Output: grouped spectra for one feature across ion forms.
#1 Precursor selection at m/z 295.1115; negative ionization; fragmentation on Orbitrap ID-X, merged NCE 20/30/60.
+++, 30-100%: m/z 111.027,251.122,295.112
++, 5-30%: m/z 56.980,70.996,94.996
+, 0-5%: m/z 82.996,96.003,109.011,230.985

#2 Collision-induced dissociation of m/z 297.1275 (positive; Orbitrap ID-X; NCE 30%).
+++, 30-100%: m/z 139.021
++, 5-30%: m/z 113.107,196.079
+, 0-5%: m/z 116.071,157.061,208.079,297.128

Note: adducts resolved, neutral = 296.1188 from 295.1115 as [M-H]-, 296.1202 from 297.1275 as [M+H]+.
{"formula": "C14H20N2O3S", "fragments": "from the [M+H]+ precursor, 196.079 C10H14NOS+; 139.021 C7H7OS+; 113.107 C6H13N2+", "smiles": "CCc1ccc(C(=O)N2CCCN(CC(=O)O)CC2)s1"}
